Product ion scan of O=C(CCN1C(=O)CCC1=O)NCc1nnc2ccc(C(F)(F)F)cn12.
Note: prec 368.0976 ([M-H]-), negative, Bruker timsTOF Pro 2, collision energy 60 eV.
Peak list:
m/z 89.0131 3 | 95.0048 6 | 98.0255 100 | 116.0255 9 C6H2N3- | 119.0059 8 | 126.0112 3 | 146.0157 6 C7HFN3- | 146.0198 3.
